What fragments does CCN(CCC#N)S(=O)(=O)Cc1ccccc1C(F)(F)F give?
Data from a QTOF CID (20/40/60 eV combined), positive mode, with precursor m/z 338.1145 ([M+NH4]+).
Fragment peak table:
338.1149|3.9 257.1273|3.4 200.0692|24.8 159.0424|100.0 [C8H6F3+] 137.0412|2.3 109.0449|10.8 [C7H6F+]
CCS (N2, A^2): 169.2
